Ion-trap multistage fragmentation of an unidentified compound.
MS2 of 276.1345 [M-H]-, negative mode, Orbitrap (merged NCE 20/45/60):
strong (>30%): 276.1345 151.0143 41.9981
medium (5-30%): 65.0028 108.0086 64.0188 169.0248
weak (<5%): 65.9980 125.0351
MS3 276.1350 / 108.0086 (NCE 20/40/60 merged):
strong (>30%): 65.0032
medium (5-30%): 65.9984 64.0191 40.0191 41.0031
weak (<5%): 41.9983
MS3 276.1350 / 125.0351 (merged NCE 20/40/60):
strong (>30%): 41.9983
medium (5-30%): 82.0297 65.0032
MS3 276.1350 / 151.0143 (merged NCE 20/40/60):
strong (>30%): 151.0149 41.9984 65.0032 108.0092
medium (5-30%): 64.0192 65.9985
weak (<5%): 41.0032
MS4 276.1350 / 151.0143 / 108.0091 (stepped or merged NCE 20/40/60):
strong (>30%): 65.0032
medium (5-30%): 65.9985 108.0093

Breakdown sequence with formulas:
C14H18N3O3-, minus C9H16N2O gives C5H2NO2-
C14H18N3O3-, minus C9H13NO gives C5H5N2O2-
C14H18N3O3-, minus C8H15N gives C6H3N2O3-, minus CHNO gives C5H2NO2-
1. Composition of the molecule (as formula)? C14H19N3O3
2. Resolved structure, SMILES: CC1(C)CC2CN(C(=O)Cc3cc(=O)[nH]c(=O)[nH]3)CC21
